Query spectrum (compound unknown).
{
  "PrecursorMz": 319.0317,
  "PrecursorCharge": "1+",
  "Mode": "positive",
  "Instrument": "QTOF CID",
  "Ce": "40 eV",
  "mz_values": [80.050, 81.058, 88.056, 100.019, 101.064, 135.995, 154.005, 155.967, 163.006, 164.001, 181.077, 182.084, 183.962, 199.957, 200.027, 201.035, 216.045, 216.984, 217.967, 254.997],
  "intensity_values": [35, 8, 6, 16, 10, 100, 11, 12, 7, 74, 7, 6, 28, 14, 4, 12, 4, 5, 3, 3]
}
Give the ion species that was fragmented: [M+H]+. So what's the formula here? C12H12ClFN2O3S. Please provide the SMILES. c1ccc(Cl)c(C#N)c1S(=O)(=O)N1CC(F)CC1CO.
